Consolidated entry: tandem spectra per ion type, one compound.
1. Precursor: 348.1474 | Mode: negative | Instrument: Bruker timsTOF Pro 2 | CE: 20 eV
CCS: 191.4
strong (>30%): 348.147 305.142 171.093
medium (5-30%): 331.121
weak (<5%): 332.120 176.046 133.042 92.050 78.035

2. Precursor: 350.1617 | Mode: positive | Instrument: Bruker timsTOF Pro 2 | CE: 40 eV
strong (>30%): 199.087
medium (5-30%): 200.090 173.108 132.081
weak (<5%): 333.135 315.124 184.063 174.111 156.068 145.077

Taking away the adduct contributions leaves 349.1547 from 348.1474 as [M-H]-; 349.1544 from 350.1617 as [M+H]+.
Question: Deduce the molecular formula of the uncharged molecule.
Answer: C19H19N5O2
Question: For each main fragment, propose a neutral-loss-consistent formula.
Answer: from the [M+H]+ precursor, 199.087 C12H11N2O+; 173.108 C11H13N2+
Question: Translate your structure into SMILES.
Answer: CCc1c(C(=O)Nc2cccc(NC(N)=O)c2)cnn1-c1ccccc1
